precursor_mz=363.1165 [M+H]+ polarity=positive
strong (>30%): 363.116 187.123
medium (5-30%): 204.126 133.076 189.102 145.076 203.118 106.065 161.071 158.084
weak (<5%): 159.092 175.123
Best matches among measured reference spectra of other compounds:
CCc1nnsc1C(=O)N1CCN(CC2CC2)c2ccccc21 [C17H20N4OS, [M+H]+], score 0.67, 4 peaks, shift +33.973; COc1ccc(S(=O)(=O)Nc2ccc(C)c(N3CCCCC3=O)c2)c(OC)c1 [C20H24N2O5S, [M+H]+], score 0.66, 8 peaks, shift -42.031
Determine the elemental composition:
C18H19FN2O3S
Fragmentation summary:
204.126 C12H16N2O+; 203.118 C12H15N2O+; 189.102 C11H13N2O+; 187.123 C12H15N2+; 161.071 C9H9N2O+; 145.076 C9H9N2+; 133.076 C8H9N2+; 106.065 C7H8N+
Which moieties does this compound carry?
lactam, aniline nitrogen, sulfonamide, benzene ring, aryl fluoride
Resolved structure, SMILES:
Cc1ccc(NS(=O)(=O)c2ccc(F)cc2)cc1N1CCCCC1=O
Instrument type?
Orbitrap ID-X, MSn scans merged into one pseudo-MS2
Collision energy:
merged NCE 20/40/45/60
